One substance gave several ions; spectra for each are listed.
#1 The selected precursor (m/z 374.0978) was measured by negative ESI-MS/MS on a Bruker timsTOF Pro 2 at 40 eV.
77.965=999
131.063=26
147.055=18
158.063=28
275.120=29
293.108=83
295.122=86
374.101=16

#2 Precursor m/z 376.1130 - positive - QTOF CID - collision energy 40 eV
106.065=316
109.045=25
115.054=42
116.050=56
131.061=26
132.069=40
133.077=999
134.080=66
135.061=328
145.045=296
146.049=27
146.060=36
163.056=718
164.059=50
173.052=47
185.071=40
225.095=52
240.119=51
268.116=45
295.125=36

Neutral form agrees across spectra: 375.1051 from 374.0978 as [M-H]-, 375.1057 from 376.1130 as [M+H]+.
Anyone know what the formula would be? C18H18FN3O3S. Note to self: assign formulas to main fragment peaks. from the [M-H]- precursor, 293.108 C18H14FN2O-, 77.965 NO2S-. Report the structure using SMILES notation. NS(=O)(=O)N1CCc2ccc(NC(=O)C3CC3c3ccccc3F)cc21.
